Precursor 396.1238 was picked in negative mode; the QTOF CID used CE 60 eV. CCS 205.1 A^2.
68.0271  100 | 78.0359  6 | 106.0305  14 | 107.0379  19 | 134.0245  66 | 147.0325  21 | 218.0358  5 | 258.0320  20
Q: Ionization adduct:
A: [M-H]-
Q: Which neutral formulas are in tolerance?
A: C20H20ClN5O2 (+1.3 ppm), C11H26Cl2FN5O5 (+4.0 ppm), C15H17F6N5O (-6.7 ppm), C16H24N5O3PS (-6.7 ppm), C13H27Cl2F2N3O4 (-9.0 ppm); 137 CHNOPSFCl formulas within 10 ppm
Q: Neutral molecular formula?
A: C20H20ClN5O2
Q: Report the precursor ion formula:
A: C20H19ClN5O2-
Q: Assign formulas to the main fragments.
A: 258.0320 C14H9ClNO2-; 134.0245 C7H4NO2-; 106.0305 C6H4NO-; 78.0359 C5H4N-; 68.0271 C2H2N3-
Q: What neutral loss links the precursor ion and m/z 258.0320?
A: C6H10N4
Q: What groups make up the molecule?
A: amide; tertiary amine; benzene ring; pyrrolidine; aryl chloride
Q: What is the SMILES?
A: O=C(CN1CCC(n2cncn2)C1)Nc1ccc(Oc2cccc(Cl)c2)cc1
